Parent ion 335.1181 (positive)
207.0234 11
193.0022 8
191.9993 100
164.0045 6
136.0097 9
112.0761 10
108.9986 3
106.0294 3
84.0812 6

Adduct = [M+H]+
Formula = C15H18N4O3S
Fragments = 207.0234 C9H7N2O2S+, 191.9993 C8H4N2O2S+, 164.0045 C7H4N2OS+, 136.0097 C6H4N2S+, 112.0761 C6H10NO+, 84.0812 C5H10N+
Diagnostic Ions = 84.0812 = tetrahydropyridinium (piperidine type)
Smiles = C1CN(C(=O)Nc2nc3c(OC)cccc3s2)CCC1C(N)=O
Instrument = Bruker timsTOF Pro 2
Collision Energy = 60 eV
Ccs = 177.4
